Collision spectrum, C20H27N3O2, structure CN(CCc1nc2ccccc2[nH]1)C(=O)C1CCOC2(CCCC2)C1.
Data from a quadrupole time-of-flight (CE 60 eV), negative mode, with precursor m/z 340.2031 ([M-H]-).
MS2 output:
mz,intensity,formula
130.0542,326,C8H6N2-
131.0616,999,C8H7N2-
143.0610,28,C9H7N2-
174.1037,110,C10H12N3-
Collision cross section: 182.1
